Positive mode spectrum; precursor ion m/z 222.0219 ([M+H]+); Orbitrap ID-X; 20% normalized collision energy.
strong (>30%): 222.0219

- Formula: C10H7NO3S
- Parent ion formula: C10H8NO3S+
